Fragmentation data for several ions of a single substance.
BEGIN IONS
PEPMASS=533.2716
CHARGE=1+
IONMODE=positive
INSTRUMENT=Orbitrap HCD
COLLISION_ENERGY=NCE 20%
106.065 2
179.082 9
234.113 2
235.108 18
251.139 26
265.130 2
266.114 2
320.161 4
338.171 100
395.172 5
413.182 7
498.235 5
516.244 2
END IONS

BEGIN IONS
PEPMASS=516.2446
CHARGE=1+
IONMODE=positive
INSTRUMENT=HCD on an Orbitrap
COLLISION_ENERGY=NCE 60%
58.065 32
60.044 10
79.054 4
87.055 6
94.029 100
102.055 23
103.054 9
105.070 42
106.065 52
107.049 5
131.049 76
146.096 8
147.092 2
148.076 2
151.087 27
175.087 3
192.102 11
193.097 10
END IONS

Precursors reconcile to 515.2378 from 533.2716 as [M+NH4]+; 515.2373 from 516.2446 as [M+H]+.
1. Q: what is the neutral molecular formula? C25H33N5O7
2. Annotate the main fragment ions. from the [M+H]+ precursor, 131.049 C9H7O+, 106.065 C7H8N+, 105.070 C8H9+, 94.029 C5H4NO+, 58.065 C3H8N+
3. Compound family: Hybrid peptides
4. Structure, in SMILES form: C(C(=O)NC(CC)C(=O)O)C(NC(=O)C(CO)NC(=O)C(CC)NC(=O)c1ccc[nH]1)c1ccccc1
5. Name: Asterinin D
6. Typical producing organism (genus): Aster
